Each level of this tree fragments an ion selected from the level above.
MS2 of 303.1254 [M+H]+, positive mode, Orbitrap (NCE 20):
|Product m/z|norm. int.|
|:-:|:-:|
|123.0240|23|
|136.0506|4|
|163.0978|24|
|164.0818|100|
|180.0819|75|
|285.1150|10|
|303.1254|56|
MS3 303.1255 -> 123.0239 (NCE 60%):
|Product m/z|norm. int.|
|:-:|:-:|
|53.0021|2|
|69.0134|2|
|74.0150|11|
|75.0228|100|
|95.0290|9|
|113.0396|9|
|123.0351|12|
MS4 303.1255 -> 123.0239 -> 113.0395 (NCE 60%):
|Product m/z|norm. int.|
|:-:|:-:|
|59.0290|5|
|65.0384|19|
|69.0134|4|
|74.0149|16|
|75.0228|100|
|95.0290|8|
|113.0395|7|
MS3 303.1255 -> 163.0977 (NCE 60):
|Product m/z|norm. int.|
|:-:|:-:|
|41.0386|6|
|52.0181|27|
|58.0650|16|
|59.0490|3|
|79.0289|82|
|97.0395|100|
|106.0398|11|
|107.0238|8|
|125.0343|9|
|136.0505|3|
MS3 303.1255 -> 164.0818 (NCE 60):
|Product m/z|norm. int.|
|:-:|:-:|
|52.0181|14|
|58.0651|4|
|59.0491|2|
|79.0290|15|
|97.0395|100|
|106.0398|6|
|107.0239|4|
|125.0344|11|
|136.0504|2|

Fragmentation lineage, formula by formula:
C15H16FN4O2+ -(C8H12N4O)-> C7H4FO+
C15H16FN4O2+ -(C7H5FO2)-> C8H11N4+
C15H16FN4O2+ -(C7H6FNO)-> C8H10N3O+
FORMULA: C15H15FN4O2
SMILES: O=C(NCCCNC(=O)c1ccccc1F)c1cnccn1
